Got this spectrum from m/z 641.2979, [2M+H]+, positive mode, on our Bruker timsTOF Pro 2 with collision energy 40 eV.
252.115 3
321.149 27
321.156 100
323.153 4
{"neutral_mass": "320.1449", "formula": "C16H18F2N4O"}
